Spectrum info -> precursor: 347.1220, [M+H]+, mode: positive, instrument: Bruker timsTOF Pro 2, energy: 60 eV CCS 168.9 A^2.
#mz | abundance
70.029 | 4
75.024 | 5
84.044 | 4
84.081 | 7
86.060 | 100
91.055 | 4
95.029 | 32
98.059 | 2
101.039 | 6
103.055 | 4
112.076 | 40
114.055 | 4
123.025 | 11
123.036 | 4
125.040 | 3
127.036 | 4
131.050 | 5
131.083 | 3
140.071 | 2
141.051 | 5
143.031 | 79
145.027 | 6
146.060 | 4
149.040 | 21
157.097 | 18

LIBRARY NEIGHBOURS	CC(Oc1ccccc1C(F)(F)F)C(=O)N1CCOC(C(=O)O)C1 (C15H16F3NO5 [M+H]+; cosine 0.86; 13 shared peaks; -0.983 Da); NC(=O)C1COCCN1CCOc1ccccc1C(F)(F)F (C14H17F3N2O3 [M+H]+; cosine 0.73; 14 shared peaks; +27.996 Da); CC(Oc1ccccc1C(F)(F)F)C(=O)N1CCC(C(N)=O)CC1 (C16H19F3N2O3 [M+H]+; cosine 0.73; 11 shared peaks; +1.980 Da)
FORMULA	C15H17F3N2O4
PRECURSOR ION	C15H18F3N2O4+
FRAGMENTS	157.097 C7H13N2O2+, 145.027 C7H4F3+, 143.031 C7H5F2O+, 123.025 C7H4FO+, 112.076 C6H10NO+, 101.039 C8H5+, 86.060 C4H8NO+, 84.081 C5H10N+
SMILES	CC(Oc1ccccc1C(F)(F)F)C(=O)N1CCOC(C(N)=O)C1
